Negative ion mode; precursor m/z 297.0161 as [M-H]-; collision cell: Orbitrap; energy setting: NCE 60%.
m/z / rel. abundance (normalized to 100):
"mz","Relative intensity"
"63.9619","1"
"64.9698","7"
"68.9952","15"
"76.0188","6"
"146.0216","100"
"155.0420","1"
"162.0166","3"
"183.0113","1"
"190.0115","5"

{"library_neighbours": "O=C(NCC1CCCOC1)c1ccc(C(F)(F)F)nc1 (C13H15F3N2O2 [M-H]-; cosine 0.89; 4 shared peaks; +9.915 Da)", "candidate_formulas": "C12H6ClF3N4 (+0.2 ppm), C9H9F3N2O4S (-0.5 ppm), C13H11ClO6 (-3.5 ppm), C9H7ClF4N4O (-3.6 ppm), C10H5F3N6S (-4.9 ppm); 36 CHNOPSFCl formulas within 5 ppm", "formula": "C9H9F3N2O4S", "precursor_ion": "C9H8F3N2O4S-", "groups": "carboxylic acid, sulfonamide, pyridine, trifluoromethyl", "smiles": "CN(CC(=O)O)S(=O)(=O)c1ccc(C(F)(F)F)nc1"}
